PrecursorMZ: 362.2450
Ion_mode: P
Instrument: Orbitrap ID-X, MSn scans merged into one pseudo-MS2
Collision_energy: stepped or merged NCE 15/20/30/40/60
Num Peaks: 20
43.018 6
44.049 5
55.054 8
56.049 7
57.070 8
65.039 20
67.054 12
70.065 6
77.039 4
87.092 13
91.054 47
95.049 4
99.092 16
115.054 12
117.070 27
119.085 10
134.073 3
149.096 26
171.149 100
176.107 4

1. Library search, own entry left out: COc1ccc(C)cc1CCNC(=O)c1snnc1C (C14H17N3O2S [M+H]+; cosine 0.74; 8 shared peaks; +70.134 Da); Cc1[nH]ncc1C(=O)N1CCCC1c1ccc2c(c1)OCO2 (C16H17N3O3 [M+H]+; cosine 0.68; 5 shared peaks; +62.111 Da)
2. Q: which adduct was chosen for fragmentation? [M+H]+
3. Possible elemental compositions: C17H32FN3O4 (+0.1 ppm), C18H36NO4P (-1.3 ppm), C13H31N9OS (+1.4 ppm), C20H31N3O3 (+3.3 ppm), C10H29F2N9O3 (+4.4 ppm); 9 CHNOPSFCl formulas within 5 ppm
4. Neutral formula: C20H31N3O3
5. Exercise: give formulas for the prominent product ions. 171.149 C9H19N2O+; 149.096 C10H13O+; 117.070 C9H9+; 99.092 C5H11N2+; 91.054 C7H7+; 87.092 C4H11N2+; 67.054 C5H7+; 65.039 C5H5+
6. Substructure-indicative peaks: 91.054 = benzyl/tropylium, 57.070 = butyl cation
7. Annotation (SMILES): COc1ccc(C)cc1C(C)NC(=O)N1CCN(C2CCOCC2)CC1
